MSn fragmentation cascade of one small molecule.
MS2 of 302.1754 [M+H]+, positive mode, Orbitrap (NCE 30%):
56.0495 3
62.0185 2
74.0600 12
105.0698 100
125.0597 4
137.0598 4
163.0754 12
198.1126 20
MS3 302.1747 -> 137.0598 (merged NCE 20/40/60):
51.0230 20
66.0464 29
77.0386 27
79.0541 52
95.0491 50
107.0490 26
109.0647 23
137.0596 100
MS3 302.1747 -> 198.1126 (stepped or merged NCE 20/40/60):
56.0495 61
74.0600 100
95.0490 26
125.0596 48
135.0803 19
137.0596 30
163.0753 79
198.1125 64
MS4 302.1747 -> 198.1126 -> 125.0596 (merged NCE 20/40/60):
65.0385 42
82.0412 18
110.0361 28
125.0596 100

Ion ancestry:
C18H24NO3+ -(C10H15NO)-> C8H9O2+
C18H24NO3+ -(C8H8)-> C10H16NO3+ -(C3H7NO)-> C7H9O2+
1. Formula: C18H23NO3
2. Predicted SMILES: COc1cccc(OCC(O)CNC(C)c2ccccc2)c1
